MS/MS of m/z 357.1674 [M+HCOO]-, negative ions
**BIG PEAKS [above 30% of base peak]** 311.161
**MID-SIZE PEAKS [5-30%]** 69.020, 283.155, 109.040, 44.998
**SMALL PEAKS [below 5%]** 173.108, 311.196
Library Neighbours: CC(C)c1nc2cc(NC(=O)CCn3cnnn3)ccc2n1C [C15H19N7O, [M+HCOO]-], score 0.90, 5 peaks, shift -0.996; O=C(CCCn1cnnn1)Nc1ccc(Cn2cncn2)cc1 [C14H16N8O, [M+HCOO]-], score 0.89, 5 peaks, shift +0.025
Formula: C16H20N6O
Neutral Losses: CH2O2 (formic acid from the adduct) to 311.161
Groups: amide; benzene ring; indole
Smiles: CC(C)n1ccc2c(NC(=O)CCCn3cnnn3)cccc21
Instrument: Orbitrap ID-X
Collision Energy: NCE 15%
